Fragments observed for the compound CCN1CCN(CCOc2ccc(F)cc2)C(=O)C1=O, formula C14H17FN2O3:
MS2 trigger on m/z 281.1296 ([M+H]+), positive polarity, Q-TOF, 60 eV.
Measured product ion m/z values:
over 30% at m/z 69.045 / 70.065 / 95.029 / 99.055 / 109.045 / 113.034 / 113.071.
5 to 30% at m/z 68.050 / 70.029 / 74.015 / 75.023 / 83.029 / 85.039 / 91.054 / 96.036 / 96.081 / 101.039 / 127.087 / 141.066 / 169.098.
Ion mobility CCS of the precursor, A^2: 161.8
